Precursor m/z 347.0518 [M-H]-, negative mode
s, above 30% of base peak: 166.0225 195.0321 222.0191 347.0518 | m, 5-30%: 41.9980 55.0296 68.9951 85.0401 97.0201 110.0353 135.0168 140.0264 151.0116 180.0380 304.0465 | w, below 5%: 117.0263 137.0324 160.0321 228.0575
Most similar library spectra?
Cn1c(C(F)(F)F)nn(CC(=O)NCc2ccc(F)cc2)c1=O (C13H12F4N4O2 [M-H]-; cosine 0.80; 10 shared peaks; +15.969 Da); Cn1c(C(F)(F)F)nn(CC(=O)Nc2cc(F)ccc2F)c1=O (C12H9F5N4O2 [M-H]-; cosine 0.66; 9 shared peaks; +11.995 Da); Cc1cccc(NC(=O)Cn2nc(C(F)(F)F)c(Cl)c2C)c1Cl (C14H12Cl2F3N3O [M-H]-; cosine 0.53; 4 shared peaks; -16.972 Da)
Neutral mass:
348.0601
Molecular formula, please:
C13H12ClF3N4O2
Fragment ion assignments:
140.0264 C5H3FN3O-, 110.0353 C4H4N3O-, 68.9951 CF3-, 41.9980 CNO-
RDBE:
8
Deduced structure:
Cc1ccc(NC(=O)Cn2nc(C(F)(F)F)n(C)c2=O)cc1Cl
Instrument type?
Orbitrap ID-X
Collision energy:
NCE 30
